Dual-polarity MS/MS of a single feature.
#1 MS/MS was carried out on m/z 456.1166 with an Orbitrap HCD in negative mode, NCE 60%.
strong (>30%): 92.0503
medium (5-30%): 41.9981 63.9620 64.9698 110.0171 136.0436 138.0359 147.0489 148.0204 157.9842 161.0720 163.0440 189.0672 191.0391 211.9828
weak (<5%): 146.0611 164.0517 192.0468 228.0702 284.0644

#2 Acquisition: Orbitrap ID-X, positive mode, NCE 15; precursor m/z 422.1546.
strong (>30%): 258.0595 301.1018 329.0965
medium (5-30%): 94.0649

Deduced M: 421.1472 from 456.1166 as [M+Cl]-; 421.1473 from 422.1546 as [M+H]+.
Question: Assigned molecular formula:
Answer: C20H24FN3O4S
Question: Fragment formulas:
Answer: from the [M+Cl]- precursor, 189.0672 C10H9N2O2-; 136.0436 C4H10NO2S-; 92.0503 C6H6N-; 64.9698 HO2S-; 41.9981 CNO-
Question: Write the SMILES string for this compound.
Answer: CCN(CC)S(=O)(=O)c1cc(C(=O)NC(C)C(=O)Nc2ccccc2)ccc1F
